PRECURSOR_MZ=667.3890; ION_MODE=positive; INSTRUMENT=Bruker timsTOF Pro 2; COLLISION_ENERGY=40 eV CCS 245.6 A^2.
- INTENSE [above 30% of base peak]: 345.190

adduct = [2M+Na]+
neutral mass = 322.2005
formula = C16H26N4O3
precursor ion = C32H52N8NaO6+
rdbe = 6
